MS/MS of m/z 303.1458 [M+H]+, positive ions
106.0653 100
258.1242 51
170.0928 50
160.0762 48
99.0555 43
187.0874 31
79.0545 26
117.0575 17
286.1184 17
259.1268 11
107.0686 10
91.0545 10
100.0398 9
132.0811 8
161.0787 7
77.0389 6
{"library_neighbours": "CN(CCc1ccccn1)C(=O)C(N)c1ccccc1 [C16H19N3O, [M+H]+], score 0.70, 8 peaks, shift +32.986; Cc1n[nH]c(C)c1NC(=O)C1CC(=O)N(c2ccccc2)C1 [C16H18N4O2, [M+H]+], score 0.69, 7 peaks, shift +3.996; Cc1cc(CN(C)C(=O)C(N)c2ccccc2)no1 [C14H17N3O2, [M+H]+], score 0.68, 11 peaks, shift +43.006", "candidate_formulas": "C14H26Cl2F2 (+1.9 ppm), C15H18N4O3 (+2.1 ppm), C10H18F4N4O2 (+6.4 ppm); 33 CHNOPSFCl formulas within 10 ppm", "formula": "C15H18N4O3", "diagnostic_ions": "91.0545 = benzyl/tropylium", "groups": "amide; primary amine; benzene ring", "name": "2-amino-N-methyl-N-{[(5-methyl-1,2-oxazol-3-yl)carbamoyl]methyl}-2-phenylacetamide", "smiles": "Cc1cc(NC(=O)CN(C)C(=O)C(N)c2ccccc2)no1", "instrument": "Bruker timsTOF Pro 2", "collision_energy": "20/40/60 eV combined", "ccs": "173.9"}
